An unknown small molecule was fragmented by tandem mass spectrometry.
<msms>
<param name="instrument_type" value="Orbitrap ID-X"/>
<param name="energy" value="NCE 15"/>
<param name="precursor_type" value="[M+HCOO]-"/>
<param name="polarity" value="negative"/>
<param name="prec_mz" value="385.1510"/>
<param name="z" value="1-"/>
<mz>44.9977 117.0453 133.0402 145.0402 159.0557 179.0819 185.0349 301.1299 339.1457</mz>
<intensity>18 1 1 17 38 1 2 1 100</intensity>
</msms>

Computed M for [M+HCOO]-: 385.1510 - 44.9982 = 340.1528
Entry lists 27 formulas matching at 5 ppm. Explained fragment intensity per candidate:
C16H22F2N4S -1.5 ppm, 100%
C18H20N4O3 -2.2 ppm, 100%
C11H20N10OS -4.2 ppm, 100%
Coverage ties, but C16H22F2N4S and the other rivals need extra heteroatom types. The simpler C18H20N4O3 is right (-2.2 ppm; RDBE 11).
Major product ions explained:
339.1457 C18H19N4O3-, loss of formic acid from the adduct (CH2O2)
159.0557 C9H7N2O-, loss of C10H14N2O4
145.0402 C8H5N2O-, loss of C11H16N2O4
Fragmentation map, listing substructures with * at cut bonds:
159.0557 *Cn1c(=O)cnc2ccccc21
145.0402 *n1c(=O)cnc2ccccc21
Match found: C18H20N4O3 / O=C(NC1CC1)C1CCCN1C(=O)Cn1c(=O)cnc2ccccc21
